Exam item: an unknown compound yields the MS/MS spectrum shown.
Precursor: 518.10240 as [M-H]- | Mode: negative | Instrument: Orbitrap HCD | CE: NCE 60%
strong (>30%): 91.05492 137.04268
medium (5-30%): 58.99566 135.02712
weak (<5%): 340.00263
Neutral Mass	519.1093
Precursor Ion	C29H25ClNO2S2-
Fragments	340.00263 C18H11ClNS2-; 137.04268 C8H9S-; 135.02712 C8H7S-; 91.05492 C7H7-; 58.99566 C2H3S-
Formula	C29H26ClNO2S2
Rdbe	17
Groups	carboxylic acid, thioether, benzene ring, pyridine, aryl chloride
Smiles	Clc1ccc2c(C=Cc3ccc(C(SCCC(=O)O)SCCc4ccccc4)cc3)ccnc2c1
